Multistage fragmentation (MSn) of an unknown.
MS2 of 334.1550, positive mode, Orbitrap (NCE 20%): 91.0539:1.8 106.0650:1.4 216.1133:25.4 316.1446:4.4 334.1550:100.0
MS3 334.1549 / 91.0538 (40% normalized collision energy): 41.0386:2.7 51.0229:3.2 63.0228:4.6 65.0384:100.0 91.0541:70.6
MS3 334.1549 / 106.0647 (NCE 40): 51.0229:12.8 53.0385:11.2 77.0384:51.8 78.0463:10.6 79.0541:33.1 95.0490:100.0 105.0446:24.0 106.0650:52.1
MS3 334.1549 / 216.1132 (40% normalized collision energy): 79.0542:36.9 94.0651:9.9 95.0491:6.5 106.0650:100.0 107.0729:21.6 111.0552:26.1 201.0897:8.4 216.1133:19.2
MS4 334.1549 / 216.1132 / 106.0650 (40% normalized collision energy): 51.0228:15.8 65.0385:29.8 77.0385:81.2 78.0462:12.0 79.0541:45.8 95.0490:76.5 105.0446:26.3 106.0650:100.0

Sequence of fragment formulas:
C20H20N3O2+, minus C13H13N3O2 gives C7H7+
C20H20N3O2+, minus C13H12N2O2 gives C7H8N+
C20H20N3O2+, minus C8H6O gives C12H14N3O+, minus C5H6N2O gives C7H8N+
- Ion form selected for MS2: [M+H]+
- Formula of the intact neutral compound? C20H19N3O2
- Suggested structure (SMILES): Cc1ccc(Oc2ccc(N(C)C(=O)Cc3ccccc3)cc2)nn1
